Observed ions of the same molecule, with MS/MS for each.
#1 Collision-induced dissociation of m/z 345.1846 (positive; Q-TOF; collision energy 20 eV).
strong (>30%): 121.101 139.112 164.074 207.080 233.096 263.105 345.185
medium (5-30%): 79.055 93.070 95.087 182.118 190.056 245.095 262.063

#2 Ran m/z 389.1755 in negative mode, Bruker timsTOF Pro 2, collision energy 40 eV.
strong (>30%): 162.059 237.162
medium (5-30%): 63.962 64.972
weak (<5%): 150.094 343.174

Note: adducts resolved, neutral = 344.1773 from 345.1846 as [M+H]+; 344.1773 from 389.1755 as [M+HCOO]-.
formula: C16H28N2O4S
fragments: from the [M+H]+ precursor, 263.105 C10H19N2O4S+, 207.080 C7H15N2O3S+, 164.074 C6H14NO2S+, 139.112 C9H15O+, 121.101 C9H13+
smiles: S1(=O)(=O)C(C)CN(C(=O)NC2CCOC3(CCCC3)C2)CC1C
